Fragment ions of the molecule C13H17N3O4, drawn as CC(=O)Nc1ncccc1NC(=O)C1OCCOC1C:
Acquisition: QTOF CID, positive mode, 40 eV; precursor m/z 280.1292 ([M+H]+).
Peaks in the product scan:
{"peak_list": [[110.072,1000],[101.060,918],[136.051,406],[148.087,292],[238.119,193],[93.046,104],[133.064,70],[134.072,41],[87.045,32],[120.056,28],[83.050,23],[176.083,23],[150.067,22],[210.124,22]]}
CCS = 164.2
